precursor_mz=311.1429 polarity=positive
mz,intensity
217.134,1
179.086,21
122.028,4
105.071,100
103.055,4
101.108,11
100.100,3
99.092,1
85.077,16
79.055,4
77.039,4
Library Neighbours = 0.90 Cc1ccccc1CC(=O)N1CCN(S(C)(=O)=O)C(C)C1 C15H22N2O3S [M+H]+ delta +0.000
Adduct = [M+H]+
Candidate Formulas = C15H19F5O (+0.1 ppm), C15H22N2O3S (+1.6 ppm), C12H23FN2O4S (-2.0 ppm), C14H27ClO3S (-4.3 ppm), C15H22F4S (-7.1 ppm); 37 CHNOPSFCl formulas within 10 ppm
Formula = C15H22N2O3S
Fragments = 122.028 C3H8NO2S+, 105.071 C8H9+, 103.055 C8H7+, 101.108 C5H13N2+, 100.100 C5H12N2+, 79.055 C6H7+, 77.039 C6H5+
Diagnostic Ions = 77.039 = phenyl
Smiles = Cc1cccc(CC(=O)N2CCN(S(C)(=O)=O)C(C)C2)c1
Instrument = Bruker timsTOF Pro 2
Collision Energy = 40 eV
Ccs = 166.6
